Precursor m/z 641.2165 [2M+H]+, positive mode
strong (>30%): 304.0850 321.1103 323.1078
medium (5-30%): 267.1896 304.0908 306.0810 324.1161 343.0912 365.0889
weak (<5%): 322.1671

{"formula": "C15H17ClN4O2", "rdbe": "9", "smiles": "CC(C)(Cc1ccc(Cl)cc1)C(=O)Nc1cc(C(N)=O)n[nH]1", "instrument": "Bruker timsTOF Pro 2", "collision_energy": "40 eV", "ccs": "250.0"}
